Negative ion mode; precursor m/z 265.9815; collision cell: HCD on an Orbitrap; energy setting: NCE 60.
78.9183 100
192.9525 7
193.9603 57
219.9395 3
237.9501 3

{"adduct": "[M-H]-", "formula": "C11H10BrNO2", "fragments": "237.9501 C9H5BrNO2-, 193.9603 C8H5BrN-, 192.9525 C8H4BrN-, 78.9183 Br-", "diagnostic_ions": "78.9183 = bromide", "class": "Organoheterocyclic compounds / Indoles and derivatives", "np_class": "Alkaloids > Tryptophan alkaloids", "groups": "ester, benzene ring, indole, aryl bromide", "name": "ethyl 6-bromo-1H-indole-3-carboxylate", "smiles": "CCOC(=O)c1c[nH]c2cc(Br)ccc12"}
